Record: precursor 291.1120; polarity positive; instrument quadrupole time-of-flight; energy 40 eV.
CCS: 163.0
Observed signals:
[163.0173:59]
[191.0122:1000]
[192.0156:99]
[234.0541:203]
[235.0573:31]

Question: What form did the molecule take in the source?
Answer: [M+H]+
Question: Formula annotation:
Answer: C13H14F4N2O
Question: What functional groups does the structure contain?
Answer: amide, secondary amine, benzene ring, trifluoromethyl, aryl fluoride
Question: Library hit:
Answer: N-[2-(cyclopropylamino)ethyl]-2-fluoro-3-(trifluoromethyl)benzamide
Question: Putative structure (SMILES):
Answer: O=C(NCCNC1CC1)c1cccc(C(F)(F)F)c1F
